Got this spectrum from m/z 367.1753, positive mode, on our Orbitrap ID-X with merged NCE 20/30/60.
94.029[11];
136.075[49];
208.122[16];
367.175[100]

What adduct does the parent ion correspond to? [M+Na]+
Formula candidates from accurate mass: C12H30Cl2N6O (+0.8 ppm), C11H30ClN6O2P (+1.3 ppm), C18H24N4O3 (+3.6 ppm); 21 CHNOPSFCl formulas within 5 ppm
Top-ranked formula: C18H24N4O3
Can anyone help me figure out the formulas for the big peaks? 136.075 C8H10NO+; 94.029 C5H4NO+
Top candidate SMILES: CCCn1cccc1C(=O)N1CCC2CCC21c1nnc(COC)o1
